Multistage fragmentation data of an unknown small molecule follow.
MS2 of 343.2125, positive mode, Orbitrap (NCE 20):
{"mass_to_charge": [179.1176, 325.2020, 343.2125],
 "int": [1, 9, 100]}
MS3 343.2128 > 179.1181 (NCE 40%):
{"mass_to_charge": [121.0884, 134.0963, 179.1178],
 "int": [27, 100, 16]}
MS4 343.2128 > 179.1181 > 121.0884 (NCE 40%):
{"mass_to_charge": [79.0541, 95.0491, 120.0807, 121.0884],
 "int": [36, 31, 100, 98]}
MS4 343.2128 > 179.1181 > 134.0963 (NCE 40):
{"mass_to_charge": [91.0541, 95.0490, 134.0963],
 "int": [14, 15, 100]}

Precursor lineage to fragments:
C19H27N4O2+ -(C9H12N2O)-> C10H15N2O+ -(C2H4NO)-> C8H11N+
C19H27N4O2+ -(C9H12N2O)-> C10H15N2O+ -(CH3NO)-> C9H12N+
{"adduct": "[M+H]+", "formula": "C19H26N4O2", "smiles": "Cc1cc(CCC(=O)NC2CC(Cn3cccn3)CC2O)cc(C)n1"}
